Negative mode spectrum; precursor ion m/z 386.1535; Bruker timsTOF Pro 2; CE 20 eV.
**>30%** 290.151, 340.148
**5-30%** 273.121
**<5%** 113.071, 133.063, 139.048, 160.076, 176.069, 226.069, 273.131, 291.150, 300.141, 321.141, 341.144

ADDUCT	[M+HCOO]-
CANDIDATE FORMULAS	C16H21F2N3O3 (+0.6 ppm), C17H25FNO3P (-0.9 ppm), C9H18F3N9O2 (+5.1 ppm), C16H21F6N (-7.4 ppm), C14H29ClNO4P (+8.9 ppm); 44 CHNOPSFCl formulas within 10 ppm
FORMULA	C16H21F2N3O3
FRAGMENTS	340.148 C16H20F2N3O3-; 290.151 C15H20N3O3-
SMILES	CCC(NC(=O)N1CCN(C)C(=O)C1)c1ccccc1OC(F)F
NAME	N-{1-[2-(difluoromethoxy)phenyl]propyl}-4-methyl-3-oxopiperazine-1-carboxamide
